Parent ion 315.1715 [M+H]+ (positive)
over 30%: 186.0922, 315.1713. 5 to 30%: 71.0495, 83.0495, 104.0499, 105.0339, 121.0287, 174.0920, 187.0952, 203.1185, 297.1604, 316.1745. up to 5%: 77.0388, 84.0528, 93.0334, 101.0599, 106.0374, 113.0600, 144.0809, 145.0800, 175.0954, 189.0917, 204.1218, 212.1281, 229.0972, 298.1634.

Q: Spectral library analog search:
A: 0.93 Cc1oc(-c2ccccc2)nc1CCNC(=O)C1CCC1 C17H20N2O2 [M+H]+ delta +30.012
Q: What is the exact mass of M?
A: 314.1630
Q: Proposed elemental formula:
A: C18H22N2O3
Q: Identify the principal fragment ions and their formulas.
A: 203.1185 C12H15N2O+; 186.0922 C12H12NO+; 83.0495 C5H7O+
Q: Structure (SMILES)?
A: Cc1oc(-c2ccccc2)nc1CCNC(=O)CC1CCCO1
Q: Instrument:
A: Bruker timsTOF Pro 2
Q: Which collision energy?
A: stepped 20/40/60 eV
Q: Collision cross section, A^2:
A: 178.8
